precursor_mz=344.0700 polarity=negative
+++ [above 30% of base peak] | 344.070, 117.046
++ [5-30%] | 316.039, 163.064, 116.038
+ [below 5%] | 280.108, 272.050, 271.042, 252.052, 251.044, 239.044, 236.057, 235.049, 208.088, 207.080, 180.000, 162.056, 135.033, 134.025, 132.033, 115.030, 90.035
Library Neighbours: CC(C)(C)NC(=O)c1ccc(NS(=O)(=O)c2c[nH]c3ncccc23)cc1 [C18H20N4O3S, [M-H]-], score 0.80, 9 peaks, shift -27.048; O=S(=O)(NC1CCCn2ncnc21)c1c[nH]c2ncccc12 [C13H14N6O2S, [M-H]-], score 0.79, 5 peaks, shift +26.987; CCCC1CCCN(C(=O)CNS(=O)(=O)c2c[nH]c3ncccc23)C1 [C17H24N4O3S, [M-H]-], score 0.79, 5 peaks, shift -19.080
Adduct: [M-H]-
Candidate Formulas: C14H17FNO6P (-1.4 ppm), C15H17ClFNO5 (-1.9 ppm), C9H17F5NO5P (+2.4 ppm), C8H14ClF2N7O4 (+2.6 ppm), C16H15N3O4S (-3.0 ppm); 45 CHNOPSFCl formulas within 5 ppm
Formula: C16H15N3O4S
Fragments: 316.039 C14H10N3O4S-; 163.064 C9H9NO2-; 117.046 C7H5N2-; 116.038 C7H4N2-; 90.035 C6H4N-
Smiles: c12cccnc1[nH]cc2S(=O)(=O)Nc1ccc(C(=O)OCC)cc1
Instrument: Orbitrap ID-X, MSn scans merged into one pseudo-MS2
Collision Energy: NCE 20/40/45/60 merged
